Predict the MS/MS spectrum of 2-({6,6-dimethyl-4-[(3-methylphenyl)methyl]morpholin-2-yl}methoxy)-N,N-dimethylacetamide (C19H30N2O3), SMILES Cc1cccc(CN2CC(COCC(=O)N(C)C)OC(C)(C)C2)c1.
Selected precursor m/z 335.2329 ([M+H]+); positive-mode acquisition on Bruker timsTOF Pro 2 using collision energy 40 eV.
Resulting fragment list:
105.0707 999 C8H9+
126.0921 86 C7H12NO+
146.0819 73 C6H12NO3+
104.0706 66 C4H10NO2+
77.0401 41 C6H5+
84.0819 40 C5H10N+
103.0556 38 C8H7+
79.0554 38 C6H7+
86.0612 37 C4H8NO+
109.0895 23 C7H11N+
159.1171 20 C12H15+
CCS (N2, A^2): 183.5
